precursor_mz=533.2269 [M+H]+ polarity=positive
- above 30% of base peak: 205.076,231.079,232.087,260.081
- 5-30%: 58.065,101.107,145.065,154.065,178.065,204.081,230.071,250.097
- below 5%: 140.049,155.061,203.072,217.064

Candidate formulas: C29H27F3N6O (-0.4 ppm), C30H35ClF2O4 (+0.8 ppm), C25H38ClF5O2S (-0.9 ppm), C20H33ClF4N6O4 (+1.6 ppm), C23H38ClFN6OS2 (-4.7 ppm); 198 CHNOPSFCl formulas within 5 ppm. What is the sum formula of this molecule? C29H27F3N6O. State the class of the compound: Benzenoids > Benzene and substituted derivatives > Anilides. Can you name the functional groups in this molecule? amide; tertiary amine; benzene ring; piperazine; imidazole; trifluoromethyl; alkyne. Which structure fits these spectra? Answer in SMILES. Cc1ccc(C(=O)Nc2ccc(CN3CCN(C)CC3)c(C(F)(F)F)c2)cc1C#Cc1cnc2cccnn12. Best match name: Ponatinib. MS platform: Orbitrap ID-X. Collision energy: NCE 60.
